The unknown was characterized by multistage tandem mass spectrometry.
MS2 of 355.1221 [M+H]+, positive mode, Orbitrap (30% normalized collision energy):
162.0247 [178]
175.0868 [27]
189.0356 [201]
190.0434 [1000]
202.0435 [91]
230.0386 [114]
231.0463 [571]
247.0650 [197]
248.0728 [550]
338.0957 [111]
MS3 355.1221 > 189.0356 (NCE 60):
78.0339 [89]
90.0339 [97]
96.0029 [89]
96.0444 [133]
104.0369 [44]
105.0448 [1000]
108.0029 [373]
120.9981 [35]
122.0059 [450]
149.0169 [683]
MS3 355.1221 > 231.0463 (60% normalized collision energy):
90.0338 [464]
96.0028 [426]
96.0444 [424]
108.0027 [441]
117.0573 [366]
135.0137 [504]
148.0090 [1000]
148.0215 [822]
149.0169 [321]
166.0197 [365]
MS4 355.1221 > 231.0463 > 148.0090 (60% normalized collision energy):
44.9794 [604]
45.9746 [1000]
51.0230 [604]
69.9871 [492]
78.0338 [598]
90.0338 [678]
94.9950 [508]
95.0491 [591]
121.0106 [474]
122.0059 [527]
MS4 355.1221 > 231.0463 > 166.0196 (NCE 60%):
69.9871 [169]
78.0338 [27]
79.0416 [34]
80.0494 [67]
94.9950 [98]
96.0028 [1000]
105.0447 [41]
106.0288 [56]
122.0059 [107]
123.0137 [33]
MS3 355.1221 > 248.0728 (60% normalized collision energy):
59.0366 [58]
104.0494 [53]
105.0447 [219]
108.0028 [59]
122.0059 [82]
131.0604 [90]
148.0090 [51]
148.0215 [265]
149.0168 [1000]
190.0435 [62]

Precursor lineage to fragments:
C18H19N4O2S+ -(C9H12NO2)-> C9H7N3S+
Which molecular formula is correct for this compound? C18H18N4O2S
Which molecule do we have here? A2ti-2
Compound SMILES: Cc1ccccc1OCc1nnc(SCC(N)=O)n1-c1ccccc1
